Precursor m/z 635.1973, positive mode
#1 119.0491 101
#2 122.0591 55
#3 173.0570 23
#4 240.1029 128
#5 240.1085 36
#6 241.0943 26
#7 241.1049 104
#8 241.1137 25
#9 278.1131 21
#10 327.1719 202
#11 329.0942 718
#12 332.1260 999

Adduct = [2M+Na]+
Neutral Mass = 306.1038
Formula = C15H18N2O3S
Rdbe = 8
Smiles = CC1(C)CCCN1S(=O)(=O)c1ccccc1-c1ccno1
Instrument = Bruker timsTOF Pro 2
Collision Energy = 40 eV
Ccs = 236.5
